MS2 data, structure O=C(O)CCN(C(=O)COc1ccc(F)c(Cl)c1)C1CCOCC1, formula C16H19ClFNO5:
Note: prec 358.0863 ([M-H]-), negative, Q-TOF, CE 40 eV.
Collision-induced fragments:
144.9860/999
228.0596/108
172.0978/69
109.0087/39
170.0177/39
Ion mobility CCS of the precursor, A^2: 193.2
